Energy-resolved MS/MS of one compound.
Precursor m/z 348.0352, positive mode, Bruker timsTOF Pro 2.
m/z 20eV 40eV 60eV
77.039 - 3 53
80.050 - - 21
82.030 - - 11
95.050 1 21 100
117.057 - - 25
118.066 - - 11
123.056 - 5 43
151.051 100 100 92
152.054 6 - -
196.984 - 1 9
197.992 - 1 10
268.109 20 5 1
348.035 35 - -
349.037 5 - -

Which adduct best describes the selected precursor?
[M+H]+
Key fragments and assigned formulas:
268.109 C15H14N3O2+; 151.051 C7H7N2O2+; 123.056 C6H7N2O+; 118.066 C8H8N+; 117.057 C8H7N+; 77.039 C6H5+
Neutral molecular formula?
C15H14BrN3O2
Enter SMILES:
Cc1n[nH]c(=O)c(C(=O)N2CCc3ccc(Br)cc32)c1C
Name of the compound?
4-(6-bromo-2,3-dihydro-1H-indole-1-carbonyl)-5,6-dimethyl-2,3-dihydropyridazin-3-one
